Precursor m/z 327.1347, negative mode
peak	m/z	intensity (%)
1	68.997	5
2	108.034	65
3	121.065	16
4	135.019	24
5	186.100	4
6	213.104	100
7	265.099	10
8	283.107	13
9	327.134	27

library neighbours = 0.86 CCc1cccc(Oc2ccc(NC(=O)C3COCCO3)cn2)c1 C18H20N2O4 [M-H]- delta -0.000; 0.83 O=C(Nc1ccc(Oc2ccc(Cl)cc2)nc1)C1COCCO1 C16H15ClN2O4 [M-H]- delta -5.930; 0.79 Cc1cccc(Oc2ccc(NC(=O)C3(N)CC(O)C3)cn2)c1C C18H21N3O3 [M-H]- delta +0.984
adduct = [M-H]-
neutral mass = 328.1423
formula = C18H20N2O4
fragments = 213.104 C13H13N2O-; 135.019 C6H3N2O2-; 108.034 C5H4N2O-
smiles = c1(NC(=O)C2COCCO2)ccc(Oc2ccc(C)c(C)c2)nc1
instrument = Bruker timsTOF Pro 2
collision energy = 40 eV
ccs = 191.8
